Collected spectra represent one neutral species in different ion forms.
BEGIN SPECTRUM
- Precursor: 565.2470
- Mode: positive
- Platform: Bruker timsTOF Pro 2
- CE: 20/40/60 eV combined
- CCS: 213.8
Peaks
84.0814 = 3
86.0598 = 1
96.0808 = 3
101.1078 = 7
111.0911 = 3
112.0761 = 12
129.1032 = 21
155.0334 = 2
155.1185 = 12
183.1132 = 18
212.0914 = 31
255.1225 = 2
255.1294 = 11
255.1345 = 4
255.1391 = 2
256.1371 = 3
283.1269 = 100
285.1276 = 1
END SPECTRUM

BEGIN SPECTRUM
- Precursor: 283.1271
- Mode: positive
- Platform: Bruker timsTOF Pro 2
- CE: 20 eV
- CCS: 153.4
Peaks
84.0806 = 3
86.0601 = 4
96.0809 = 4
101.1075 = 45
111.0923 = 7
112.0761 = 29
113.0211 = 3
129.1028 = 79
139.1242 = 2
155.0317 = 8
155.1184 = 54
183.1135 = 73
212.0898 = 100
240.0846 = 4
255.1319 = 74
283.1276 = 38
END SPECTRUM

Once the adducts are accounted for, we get 282.1199 from 565.2470 as [2M+H]+, 282.1198 from 283.1271 as [M+H]+.
{"formula": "C11H17F3N2O3", "fragments": "from the [M+H]+ precursor, 255.1319 C10H18F3N2O2+, 212.0898 C8H13F3NO2+, 155.1184 C8H15N2O+, 129.1028 C6H13N2O+, 101.1075 C5H13N2+", "smiles": "CC1C(=O)NCCCN1C(=O)CCOCC(F)(F)F", "name": "3-methyl-4-[3-(2,2,2-trifluoroethoxy)propanoyl]-1,4-diazepan-2-one"}
